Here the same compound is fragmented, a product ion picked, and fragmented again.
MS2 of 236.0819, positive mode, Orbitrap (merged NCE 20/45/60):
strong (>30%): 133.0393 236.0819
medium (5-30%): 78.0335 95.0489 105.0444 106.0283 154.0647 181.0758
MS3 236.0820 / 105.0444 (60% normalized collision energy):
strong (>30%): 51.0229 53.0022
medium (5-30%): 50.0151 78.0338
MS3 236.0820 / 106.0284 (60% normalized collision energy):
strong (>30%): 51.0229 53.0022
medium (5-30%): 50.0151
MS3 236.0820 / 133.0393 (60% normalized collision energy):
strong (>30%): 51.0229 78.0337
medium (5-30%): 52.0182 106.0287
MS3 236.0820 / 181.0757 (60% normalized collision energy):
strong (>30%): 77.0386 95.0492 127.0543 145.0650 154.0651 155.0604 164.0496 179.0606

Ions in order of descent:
C14H10N3O+, minus C2HNO gives C12H9N2+
What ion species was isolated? [M+H-H2O]+
What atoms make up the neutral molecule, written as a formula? C14H11N3O2
Report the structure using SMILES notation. O=C(O)c1c[nH]cc1-c1cnn(-c2ccccc2)c1
Which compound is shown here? 4-(1-phenyl-1H-pyrazol-4-yl)-1H-pyrrole-3-carboxylic acid
